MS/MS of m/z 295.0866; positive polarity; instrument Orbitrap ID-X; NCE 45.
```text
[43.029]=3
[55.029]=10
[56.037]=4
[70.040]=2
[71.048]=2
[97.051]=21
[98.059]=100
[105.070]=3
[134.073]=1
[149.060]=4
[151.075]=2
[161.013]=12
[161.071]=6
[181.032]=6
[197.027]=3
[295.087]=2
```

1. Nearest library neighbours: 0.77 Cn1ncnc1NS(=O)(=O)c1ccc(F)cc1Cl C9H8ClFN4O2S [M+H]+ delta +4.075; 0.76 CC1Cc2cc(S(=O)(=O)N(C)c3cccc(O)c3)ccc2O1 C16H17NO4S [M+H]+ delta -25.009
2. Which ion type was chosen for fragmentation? [M+H]+
3. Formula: C12H14N4O3S
4. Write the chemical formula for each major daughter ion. 181.032 C9H9O2S+; 161.013 C3H5N4O2S+; 98.059 C3H6N4+; 97.051 C3H5N4+
5. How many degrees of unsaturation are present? 8
6. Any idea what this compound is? N-(1-methyl-1H-1,2,3-triazol-5-yl)-3,4-dihydro-2H-1-benzopyran-6-sulfonamide
7. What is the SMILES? Cn1nncc1NS(=O)(=O)c1ccc2c(c1)CCCO2
